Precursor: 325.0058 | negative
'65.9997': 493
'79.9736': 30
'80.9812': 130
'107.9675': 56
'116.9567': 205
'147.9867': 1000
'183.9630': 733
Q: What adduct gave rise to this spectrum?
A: [M-H]-
Q: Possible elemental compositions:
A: C13H11ClN2O4S (+0.8 ppm), C16H10ClF3S (-4.0 ppm), C9H13Cl2N4O3P (+8.7 ppm); 113 CHNOPSFCl formulas within 10 ppm
Q: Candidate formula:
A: C13H11ClN2O4S
Q: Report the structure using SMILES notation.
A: O=C(O)C1CCN(C(=O)c2cc(-c3ccc(Cl)s3)on2)C1
Q: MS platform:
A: Bruker timsTOF Pro 2
Q: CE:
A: 40 eV
Q: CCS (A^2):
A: 175.6
